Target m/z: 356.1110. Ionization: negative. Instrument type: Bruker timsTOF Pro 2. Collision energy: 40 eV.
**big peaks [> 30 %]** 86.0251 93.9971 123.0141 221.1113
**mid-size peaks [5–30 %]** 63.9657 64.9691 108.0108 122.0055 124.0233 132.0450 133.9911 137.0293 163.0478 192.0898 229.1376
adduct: [M-H]-
formula: C15H23N3O3S2
smiles: c1(CN(C(=O)CS(=O)(=O)NC)C2CC23CCNCC3)ccsc1
